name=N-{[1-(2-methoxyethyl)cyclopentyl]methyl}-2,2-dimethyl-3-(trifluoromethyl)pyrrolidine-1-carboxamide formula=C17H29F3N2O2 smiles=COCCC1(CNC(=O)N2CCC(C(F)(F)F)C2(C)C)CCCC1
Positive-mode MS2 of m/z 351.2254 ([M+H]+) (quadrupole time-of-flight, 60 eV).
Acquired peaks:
82.0651 = 4 [C5H8N+] | 83.0730 = 5 [C5H9N+] | 91.0354 = 4 [C4H5F2+] | 109.0451 = 5 | 111.0609 = 7 [C7H8F+] | 128.0872 = 3 [C7H11FN+] |
132.0624 = 14 [C6H8F2N+] | 152.0687 = 100 [C6H9F3N+]
